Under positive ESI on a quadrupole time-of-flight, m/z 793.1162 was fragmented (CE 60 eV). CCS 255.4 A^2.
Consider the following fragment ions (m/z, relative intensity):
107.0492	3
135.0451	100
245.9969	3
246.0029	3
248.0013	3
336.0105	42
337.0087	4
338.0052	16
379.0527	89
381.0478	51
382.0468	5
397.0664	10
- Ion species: [2M+H]+
- So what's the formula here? C17H17ClN2O5S
- Index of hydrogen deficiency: 10
- Functional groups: carboxylic acid, amide, sulfonamide, benzene ring, aryl chloride
- Which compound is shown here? 4-({[2-chloro-5-(dimethylsulfamoyl)phenyl]formamido}methyl)benzoic acid
- Molecular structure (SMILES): CN(C)S(=O)(=O)c1ccc(Cl)c(C(=O)NCc2ccc(C(=O)O)cc2)c1
